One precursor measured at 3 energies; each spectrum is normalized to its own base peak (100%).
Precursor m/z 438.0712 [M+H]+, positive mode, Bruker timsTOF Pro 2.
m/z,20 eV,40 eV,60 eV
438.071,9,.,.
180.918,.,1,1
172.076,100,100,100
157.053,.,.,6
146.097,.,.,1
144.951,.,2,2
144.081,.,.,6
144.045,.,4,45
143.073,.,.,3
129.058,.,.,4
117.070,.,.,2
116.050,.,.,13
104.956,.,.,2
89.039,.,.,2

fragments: 172.076 C11H10NO+; 144.045 C9H6NO+; 116.050 C8H6N+
formula: C19H20ClN3O3S2
smiles: CCn1cc(C(=O)N2CCN(S(=O)(=O)c3ccc(Cl)s3)CC2)c2ccccc21
